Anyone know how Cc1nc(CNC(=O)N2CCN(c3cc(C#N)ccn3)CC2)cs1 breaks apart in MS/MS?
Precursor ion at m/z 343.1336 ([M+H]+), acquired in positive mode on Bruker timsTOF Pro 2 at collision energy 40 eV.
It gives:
strong (>30%): 112.022
medium (5-30%): 70.995 146.072 155.028 172.087 173.083
weak (<5%): 84.081 127.123 189.114 215.093
Collision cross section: 182.5
